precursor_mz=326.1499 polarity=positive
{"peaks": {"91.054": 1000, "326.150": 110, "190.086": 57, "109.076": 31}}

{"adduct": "[M+H]+", "candidate_formulas": "C18H19N3O3 (-0.1 ppm), C16H21F2N3S (+0.6 ppm), C10H21ClFN7O2 (-0.9 ppm), C15H23ClF3NO (+1.8 ppm), C13H20ClN7O (+2.6 ppm); 18 CHNOPSFCl formulas within 5 ppm", "formula": "C18H19N3O3", "fragments": "190.086 C11H12NO2+, 109.076 C6H9N2+, 91.054 C7H7+", "smiles": "O=C(NCc1ccccn1)C1COCC(=O)N1Cc1ccccc1", "instrument": "Orbitrap ID-X", "collision_energy": "NCE 30%"}
